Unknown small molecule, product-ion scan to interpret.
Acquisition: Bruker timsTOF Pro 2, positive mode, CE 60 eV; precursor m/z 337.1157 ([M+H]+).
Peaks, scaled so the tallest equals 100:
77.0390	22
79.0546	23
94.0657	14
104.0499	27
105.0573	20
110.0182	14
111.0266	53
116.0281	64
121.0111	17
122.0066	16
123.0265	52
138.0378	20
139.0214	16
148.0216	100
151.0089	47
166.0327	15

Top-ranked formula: C15H20N4OS2. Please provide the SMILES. CC(C)C(Sc1nncn1C)C(=O)N1CCc2sccc2C1.
